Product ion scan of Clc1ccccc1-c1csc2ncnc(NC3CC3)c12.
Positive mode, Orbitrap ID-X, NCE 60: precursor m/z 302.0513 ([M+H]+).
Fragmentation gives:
strong (>30%): 58.065 225.036 226.043
medium (5-30%): 41.038 62.018 174.010 201.021 244.993
